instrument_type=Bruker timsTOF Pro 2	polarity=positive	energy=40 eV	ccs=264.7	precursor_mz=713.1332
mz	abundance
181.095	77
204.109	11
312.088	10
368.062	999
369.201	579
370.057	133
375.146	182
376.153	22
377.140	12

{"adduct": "[2M+Na]+", "formula": "C15H15N5OS2", "groups": "amide; thiophene; thiazole", "smiles": "C=CCN(Cc1cccs1)C(=O)c1sc(-c2nnc[nH]2)nc1C"}
